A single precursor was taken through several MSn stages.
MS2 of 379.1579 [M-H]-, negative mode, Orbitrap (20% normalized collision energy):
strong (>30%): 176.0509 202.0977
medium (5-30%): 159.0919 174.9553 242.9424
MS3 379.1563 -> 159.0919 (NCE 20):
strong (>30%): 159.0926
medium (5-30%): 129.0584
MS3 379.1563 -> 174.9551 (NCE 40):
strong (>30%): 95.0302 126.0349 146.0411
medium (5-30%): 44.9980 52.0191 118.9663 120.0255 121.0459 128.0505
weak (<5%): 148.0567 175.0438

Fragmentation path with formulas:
C21H20FN4O2- -(C11H9FN2O2)-> C10H11N2-
Q: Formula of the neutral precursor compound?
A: C21H21FN4O2
Q: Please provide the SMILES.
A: O=C(NCCc1c[nH]c2ccccc12)NC1CC(=O)N(c2ccc(F)cc2)C1
